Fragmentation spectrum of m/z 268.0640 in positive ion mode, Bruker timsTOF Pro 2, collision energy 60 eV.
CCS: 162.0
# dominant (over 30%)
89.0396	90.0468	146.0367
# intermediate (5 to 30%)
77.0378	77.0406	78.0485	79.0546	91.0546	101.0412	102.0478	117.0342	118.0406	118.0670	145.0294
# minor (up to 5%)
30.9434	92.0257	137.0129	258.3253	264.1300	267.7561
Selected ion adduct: [M+H]+. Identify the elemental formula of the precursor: C12H14NO4S+. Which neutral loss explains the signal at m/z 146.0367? C3H8NO2S. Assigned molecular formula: C12H13NO4S. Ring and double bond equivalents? 7. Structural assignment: CC(C)NS(=O)(=O)c1ccc2oc(=O)ccc2c1.
